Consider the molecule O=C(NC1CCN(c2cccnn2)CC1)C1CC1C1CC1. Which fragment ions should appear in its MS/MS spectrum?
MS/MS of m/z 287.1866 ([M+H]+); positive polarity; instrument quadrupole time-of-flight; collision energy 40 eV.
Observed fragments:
79.0548:35 81.0455:8 81.0705:43 108.0562:100 134.0720:20 136.0874:9 162.1029:62 179.1296:78
